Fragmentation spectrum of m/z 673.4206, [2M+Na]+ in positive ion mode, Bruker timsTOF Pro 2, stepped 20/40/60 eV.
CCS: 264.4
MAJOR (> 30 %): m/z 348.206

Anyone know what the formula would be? C20H27N3O
Major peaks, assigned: 348.206 C20H27N3NaO+
